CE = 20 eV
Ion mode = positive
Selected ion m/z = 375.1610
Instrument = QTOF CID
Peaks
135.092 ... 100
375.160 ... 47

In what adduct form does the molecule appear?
[M+H]+
Neutral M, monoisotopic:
374.1525
Which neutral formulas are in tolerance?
C15H31ClO6S (+2.0 ppm), C17H22N6O2S (+3.3 ppm), C15H24FN4O4P (+4.8 ppm); 100 CHNOPSFCl formulas within 10 ppm
Molecular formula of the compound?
C17H22N6O2S
Which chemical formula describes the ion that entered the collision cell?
C17H23N6O2S+
Fragment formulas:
135.092 C8H11N2+
Degree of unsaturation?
10
Key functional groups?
sulfonamide; pyridine; imidazole; pyrazole
What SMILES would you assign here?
n1c(C)c2cc(S(=O)(=O)N(C)Cc3cn4c(n3)CCCC4)cnc2n1C
